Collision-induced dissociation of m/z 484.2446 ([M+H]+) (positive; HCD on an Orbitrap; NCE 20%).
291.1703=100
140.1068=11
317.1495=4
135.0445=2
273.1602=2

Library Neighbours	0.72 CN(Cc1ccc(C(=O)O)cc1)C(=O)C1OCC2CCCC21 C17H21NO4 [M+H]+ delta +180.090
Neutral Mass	483.2369
Formula	C26H33N3O6
Fragments	317.1495 C17H21N2O4+, 291.1703 C16H23N2O3+, 140.1068 C8H14NO+
Smiles	CCOC(=O)c1c(C)[nH]c(C(=O)N2CCC(C(C)C(=O)NCc3ccc4c(c3)OCO4)CC2)c1C
